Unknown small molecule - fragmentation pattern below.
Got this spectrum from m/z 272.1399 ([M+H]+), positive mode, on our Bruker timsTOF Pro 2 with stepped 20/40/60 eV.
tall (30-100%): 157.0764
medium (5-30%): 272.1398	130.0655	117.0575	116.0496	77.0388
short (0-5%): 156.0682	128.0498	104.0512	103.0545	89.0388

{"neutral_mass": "271.1321", "precursor_ion": "C15H18N3O2+", "fragments": "157.0764 C10H9N2+, 77.0388 C6H5+", "diagnostic_ions": "77.0388 = phenyl", "formula": "C15H17N3O2", "rdbe": "9", "groups": "carboxylic acid; tertiary amine; benzene ring; pyrrolidine; pyrazole", "name": "1-[(1-phenyl-1H-pyrazol-3-yl)methyl]pyrrolidine-3-carboxylic acid", "smiles": "O=C(O)C1CCN(Cc2ccn(-c3ccccc3)n2)C1"}
